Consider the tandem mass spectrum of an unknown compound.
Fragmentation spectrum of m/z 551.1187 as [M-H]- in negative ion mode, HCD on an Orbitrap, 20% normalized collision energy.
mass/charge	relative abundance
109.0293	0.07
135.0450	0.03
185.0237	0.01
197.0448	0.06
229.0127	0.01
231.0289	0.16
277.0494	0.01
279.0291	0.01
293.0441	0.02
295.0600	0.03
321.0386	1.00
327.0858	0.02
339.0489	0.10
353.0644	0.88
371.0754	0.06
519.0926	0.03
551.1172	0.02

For [M-H]- the neutral molecule weighs 551.1187 + 1.0073 = 552.1260.
Mass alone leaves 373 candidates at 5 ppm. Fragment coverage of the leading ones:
C23H25ClN4O10 +0.1 ppm, 99%
C22H25N4O11P +0.4 ppm, 99%
C28H24O12 -1.4 ppm, 100%
Fragment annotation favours C28H24O12, with a -1.4 ppm error and RDBE of 17.
Fragment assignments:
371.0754 C19H15O8-, loss of C9H8O4
353.0644 C19H13O7-, loss of C9H10O5
339.0489 C18H11O7-, loss of C10H12O5
321.0386 C18H9O6-, loss of C10H14O6
231.0289 C12H7O5-, loss of C16H16O7
197.0448 C9H9O5-, loss of C19H14O7
109.0293 C6H5O2-, loss of C22H18O10
Fragments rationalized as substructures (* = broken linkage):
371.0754 *OC(=O)C=Cc1ccc(O)c2c1C(C(=O)OC)C(c1ccc(O)c(O)c1)O2
353.0644 *C(=O)C=Cc1ccc(O)c2c1C(C(=O)OC)C(c1ccc(O)c(O)c1)O2
321.0386 *C(=O)C=Cc1ccc(O)c2c1C(C(*)=O)C(c1ccc(O)c(O)c1)O2
197.0448 *OC(Cc1ccc(O)c(O)c1)C(=O)O
Biosynthetic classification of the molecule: Shikimates and Phenylpropanoids; Lignans
Identified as Monomethyl lithospermate (C28H24O12); SMILES: C(c1ccc(O)c(O)c1)C(OC(=O)C=Cc1ccc(O)c2c1C(C(=O)OC)C(c1ccc(O)c(O)c1)O2)C(=O)O
